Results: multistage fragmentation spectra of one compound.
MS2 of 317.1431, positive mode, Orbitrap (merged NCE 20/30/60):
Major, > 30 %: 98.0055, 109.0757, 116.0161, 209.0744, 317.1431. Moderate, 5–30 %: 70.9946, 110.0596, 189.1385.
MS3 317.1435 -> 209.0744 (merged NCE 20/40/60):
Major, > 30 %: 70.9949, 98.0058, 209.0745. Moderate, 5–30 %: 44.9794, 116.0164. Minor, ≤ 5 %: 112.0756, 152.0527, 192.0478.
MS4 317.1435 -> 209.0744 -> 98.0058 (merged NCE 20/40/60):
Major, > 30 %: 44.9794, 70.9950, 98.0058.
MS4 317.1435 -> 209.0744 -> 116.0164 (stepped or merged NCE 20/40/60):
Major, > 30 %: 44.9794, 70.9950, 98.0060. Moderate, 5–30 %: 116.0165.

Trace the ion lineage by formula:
C16H21N4OS+ -(C6H8N2)-> C10H13N2OS+ -(C6H9NO)-> C4H4NS+
Q: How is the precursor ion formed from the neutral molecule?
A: [M+H]+
Q: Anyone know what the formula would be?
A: C16H20N4OS
Q: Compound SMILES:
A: Cc1cccc(NC(=O)C2CCCN(Cc3cscn3)C2)n1
